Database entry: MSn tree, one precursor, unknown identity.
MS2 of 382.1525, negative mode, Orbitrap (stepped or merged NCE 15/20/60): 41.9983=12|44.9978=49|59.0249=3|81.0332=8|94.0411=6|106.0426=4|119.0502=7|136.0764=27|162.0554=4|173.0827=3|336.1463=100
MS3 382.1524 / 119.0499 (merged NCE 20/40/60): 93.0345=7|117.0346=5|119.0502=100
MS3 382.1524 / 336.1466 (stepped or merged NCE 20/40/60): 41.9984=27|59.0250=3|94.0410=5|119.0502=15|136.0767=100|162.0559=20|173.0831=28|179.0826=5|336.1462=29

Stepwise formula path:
C19H20N5O4-, minus C11H13N5O3 gives C8H7O-
C19H20N5O4-, minus CH2O2 gives C18H18N5O2-
{"adduct": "[M+HCOO]-", "formula": "C18H19N5O2", "smiles": "O=C(NCCc1ccc(O)cc1)Nc1ccn(Cc2ccccn2)n1"}
